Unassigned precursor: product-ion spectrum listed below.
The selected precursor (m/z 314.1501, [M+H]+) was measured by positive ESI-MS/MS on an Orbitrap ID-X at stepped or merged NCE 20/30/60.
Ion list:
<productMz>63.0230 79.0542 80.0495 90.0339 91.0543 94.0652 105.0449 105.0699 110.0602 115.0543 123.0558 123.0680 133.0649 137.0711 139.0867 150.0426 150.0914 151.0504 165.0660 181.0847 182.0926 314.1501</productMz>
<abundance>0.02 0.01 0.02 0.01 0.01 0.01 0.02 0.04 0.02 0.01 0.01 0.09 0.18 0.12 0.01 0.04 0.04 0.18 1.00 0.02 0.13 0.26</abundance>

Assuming [M+H]+, what neutral mass results? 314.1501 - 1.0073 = 313.1428 Da.
Within 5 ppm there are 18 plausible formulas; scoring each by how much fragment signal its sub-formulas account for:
C17H19N3O3 +0.6 ppm, 100%
C14H20FN3O4 -3.1 ppm, 100%
C12H20ClN7O +3.3 ppm, 34%
C11H20N7O2P +3.9 ppm, 100%
Result: C17H19N3O3 (+0.6 ppm, RDBE 10). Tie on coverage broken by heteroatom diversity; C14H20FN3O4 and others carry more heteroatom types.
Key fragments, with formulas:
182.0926 C8H12N3O2+, loss of C9H8O
165.0660 C8H9N2O2+, loss of C9H11NO
151.0504 C7H7N2O2+, loss of C10H13NO
137.0711 C7H9N2O+, loss of C10H11NO2
133.0649 C9H9O+, loss of C8H11N3O2
Parts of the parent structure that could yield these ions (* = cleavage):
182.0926 *NC(=O)NCc1ccnc(OC)c1
165.0660 *C(=O)NCc1ccnc(OC)c1
151.0504 *Oc1cc(CNC(*)=O)ccn1
137.0711 *NCc1ccnc(OC)c1
Taken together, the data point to C1c2ccccc2C(NC(=O)NCc2ccnc(OC)c2)C1O (C17H19N3O3).
Alternative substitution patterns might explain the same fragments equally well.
